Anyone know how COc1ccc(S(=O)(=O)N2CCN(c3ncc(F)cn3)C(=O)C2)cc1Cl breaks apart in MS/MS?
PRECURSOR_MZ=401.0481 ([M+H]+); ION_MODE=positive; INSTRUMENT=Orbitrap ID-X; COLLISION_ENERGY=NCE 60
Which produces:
**DOMINANT [above 30% of base peak]** 140.0618 [C6H7FN3+]; 157.0049; 169.0163
**INTERMEDIATE [5-30%]** 95.0490; 105.0446 [C6H5N2+]; 113.0151 [C6H6Cl+]; 113.0509; 125.9865; 126.0461 [C5H5FN3+]; 139.0057; 159.0206; 167.0727 [C7H8FN4+]; 195.0675 [C8H8FN4O+]; 204.9721 [C7H6ClO3S+]
**MINOR [below 5%]** 77.0384 [C6H5+]; 129.0101 [C6H6ClO+]
